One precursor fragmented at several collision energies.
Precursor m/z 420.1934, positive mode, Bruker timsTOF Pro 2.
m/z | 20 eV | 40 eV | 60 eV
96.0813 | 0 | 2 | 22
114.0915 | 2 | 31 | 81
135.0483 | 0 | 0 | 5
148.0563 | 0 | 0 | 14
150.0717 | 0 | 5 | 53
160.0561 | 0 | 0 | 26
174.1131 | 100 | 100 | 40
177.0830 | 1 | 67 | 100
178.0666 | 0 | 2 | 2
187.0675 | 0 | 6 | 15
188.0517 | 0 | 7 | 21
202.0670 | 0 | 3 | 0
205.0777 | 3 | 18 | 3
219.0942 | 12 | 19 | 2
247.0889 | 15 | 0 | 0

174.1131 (C8H16NO3+) dominates at low energy and 177.0830 (C10H10FN2+) at high energy.
Fragmented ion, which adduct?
[M+H]+
Top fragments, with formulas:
247.0889 C13H12FN2O2+, 219.0942 C12H12FN2O+, 205.0777 C11H10FN2O+, 188.0517 C11H7FNO+, 187.0675 C11H8FN2+, 177.0830 C10H10FN2+, 174.1131 C8H16NO3+, 160.0561 C10H7FN+
Provide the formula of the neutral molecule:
C21H26FN3O5
Candidate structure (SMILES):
COC(=O)C(O)C1CCN(C(=O)C(Cc2c[nH]c3cc(F)ccc23)NC(C)=O)CC1
